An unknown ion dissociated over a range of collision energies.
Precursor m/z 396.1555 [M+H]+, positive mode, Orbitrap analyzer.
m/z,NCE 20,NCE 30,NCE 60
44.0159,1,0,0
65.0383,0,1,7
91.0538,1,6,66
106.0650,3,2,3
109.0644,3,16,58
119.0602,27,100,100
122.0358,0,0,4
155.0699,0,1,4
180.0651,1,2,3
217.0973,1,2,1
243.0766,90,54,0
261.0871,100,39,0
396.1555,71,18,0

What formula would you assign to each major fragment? 243.0766 C13H11N2O3+; 109.0644 C7H9O+; 91.0538 C7H7+
Write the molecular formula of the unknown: C21H21N3O5
Structure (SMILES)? COc1cc(NC(=O)c2nn(-c3ccc(C)cc3)c(=O)cc2OC)cc(OC)c1
